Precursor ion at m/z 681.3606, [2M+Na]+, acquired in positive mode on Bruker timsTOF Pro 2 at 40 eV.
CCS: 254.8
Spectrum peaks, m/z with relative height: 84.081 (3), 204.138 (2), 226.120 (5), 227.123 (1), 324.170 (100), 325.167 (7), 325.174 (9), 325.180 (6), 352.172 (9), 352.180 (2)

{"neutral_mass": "329.1852", "precursor_ion": "C34H46N10NaO4+", "fragments": "226.120 C13H17NNaO+; 84.081 C5H10N+", "formula": "C17H23N5O2", "rdbe": "9", "groups": "amide, alkyne", "smiles": "C#CCCC1(CCC(=O)NC2(c3noc(CC)n3)CCCC2)N=N1"}
